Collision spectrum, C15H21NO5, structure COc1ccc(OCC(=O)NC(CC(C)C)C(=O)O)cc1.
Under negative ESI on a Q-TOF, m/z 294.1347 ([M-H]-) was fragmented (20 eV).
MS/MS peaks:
**s (over 30%)** 123.045 [C7H7O2-]	170.082 [C8H12NO3-]	294.134 [C15H20NO5-]
**m (5 to 30%)** 108.022 [C6H4O2-]	130.087 [C6H12NO2-]	140.072 [C7H10NO2-]	177.116	192.139 [C12H18NO-]
